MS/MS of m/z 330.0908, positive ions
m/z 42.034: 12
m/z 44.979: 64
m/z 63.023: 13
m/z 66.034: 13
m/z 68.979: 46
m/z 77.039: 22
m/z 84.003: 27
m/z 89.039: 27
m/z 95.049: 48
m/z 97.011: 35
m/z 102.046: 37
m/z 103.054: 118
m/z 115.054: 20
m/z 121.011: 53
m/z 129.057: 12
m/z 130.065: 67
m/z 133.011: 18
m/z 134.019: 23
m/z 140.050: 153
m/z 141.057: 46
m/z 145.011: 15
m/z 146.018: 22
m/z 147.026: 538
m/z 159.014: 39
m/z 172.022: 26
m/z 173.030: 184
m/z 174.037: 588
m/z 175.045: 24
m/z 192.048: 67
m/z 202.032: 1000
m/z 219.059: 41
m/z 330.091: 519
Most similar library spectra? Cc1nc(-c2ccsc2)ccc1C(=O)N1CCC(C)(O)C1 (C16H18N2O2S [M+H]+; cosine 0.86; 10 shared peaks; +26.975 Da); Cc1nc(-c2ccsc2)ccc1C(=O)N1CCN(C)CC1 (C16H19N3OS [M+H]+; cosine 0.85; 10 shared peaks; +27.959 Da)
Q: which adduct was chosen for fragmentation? [M+H]+
Formula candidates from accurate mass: C16H15N3O3S (+0.3 ppm), C17H8FN7 (+3.0 ppm), C10H16N7O2PS (+3.5 ppm); 35 CHNOPSFCl formulas within 5 ppm
Neutral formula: C16H15N3O3S
Q: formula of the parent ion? C16H16N3O3S+
Fragment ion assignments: 219.059 C11H11N2OS+; 202.032 C11H8NOS+; 174.037 C10H8NS+; 173.030 C10H7NS+; 159.014 C9H5NS+
SMILES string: Cc1nc(-c2cccs2)ccc1C(=O)NC1CCC(=O)NC1=O
MS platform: Orbitrap ID-X, MSn scans merged into one pseudo-MS2
CE: merged NCE 20/40/45/60
